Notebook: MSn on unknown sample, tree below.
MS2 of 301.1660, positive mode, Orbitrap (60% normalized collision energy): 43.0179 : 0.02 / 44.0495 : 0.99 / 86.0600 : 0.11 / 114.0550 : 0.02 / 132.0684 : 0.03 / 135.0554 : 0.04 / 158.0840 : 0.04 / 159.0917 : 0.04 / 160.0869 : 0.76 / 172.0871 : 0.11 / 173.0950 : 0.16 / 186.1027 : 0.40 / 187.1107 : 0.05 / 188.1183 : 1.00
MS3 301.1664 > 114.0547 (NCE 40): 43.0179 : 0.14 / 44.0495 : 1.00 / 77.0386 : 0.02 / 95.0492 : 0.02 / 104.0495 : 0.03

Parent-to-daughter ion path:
C16H21N4O2+ -(C11H13N3)-> C5H8NO2+
1. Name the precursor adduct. [M+H]+
2. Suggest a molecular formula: C16H20N4O2
3. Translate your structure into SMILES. CC(=O)N(C)CC(=O)N1CCCc2c1ccc1c2ncn1C
